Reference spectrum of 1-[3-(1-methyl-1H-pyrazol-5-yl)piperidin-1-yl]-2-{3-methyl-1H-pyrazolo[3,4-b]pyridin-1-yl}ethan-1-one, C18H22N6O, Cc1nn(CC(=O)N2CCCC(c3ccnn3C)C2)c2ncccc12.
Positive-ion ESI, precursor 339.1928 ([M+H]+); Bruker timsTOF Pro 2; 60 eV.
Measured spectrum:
Strong (over 30%):
92.050 [C6H6N+],146.072 [C8H8N3+]
Medium (5 to 30%):
117.058 [C8H7N+],118.054 [C7H6N2+],119.061 [C7H7N2+],129.045 [C8H5N2+]
Collision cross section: 171.3
